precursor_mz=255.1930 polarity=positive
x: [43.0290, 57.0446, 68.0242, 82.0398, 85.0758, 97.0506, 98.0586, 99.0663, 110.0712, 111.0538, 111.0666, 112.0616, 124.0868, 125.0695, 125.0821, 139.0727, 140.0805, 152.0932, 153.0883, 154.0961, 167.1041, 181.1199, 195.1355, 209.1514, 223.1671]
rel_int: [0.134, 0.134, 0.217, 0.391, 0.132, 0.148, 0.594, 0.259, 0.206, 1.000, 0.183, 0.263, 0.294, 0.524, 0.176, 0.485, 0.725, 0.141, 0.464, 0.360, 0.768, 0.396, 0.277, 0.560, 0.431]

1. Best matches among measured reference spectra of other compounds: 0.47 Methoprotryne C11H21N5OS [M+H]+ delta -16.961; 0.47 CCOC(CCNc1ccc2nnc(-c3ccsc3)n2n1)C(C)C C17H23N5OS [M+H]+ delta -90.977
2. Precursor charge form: [M+H]+
3. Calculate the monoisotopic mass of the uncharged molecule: 254.1855
4. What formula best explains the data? C11H22N6O
5. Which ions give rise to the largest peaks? 209.1514 C9H17N6+; 167.1041 C6H11N6+; 140.0805 C4H8N6+
6. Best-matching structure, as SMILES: CCCNc1nc(NCCC)nc(N(C)OC)n1
7. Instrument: Orbitrap ID-X
8. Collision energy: NCE 60
